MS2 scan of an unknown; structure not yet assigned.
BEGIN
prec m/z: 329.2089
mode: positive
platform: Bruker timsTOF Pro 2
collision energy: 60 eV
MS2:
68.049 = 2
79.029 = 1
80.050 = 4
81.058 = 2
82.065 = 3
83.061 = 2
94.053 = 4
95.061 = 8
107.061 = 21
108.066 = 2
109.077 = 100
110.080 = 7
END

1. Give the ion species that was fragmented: [M+H]+
2. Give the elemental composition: C17H24N6O
3. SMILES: Cn1ncc2c1CC(C)(C)CN(C(=O)NCCc1cnccn1)C2
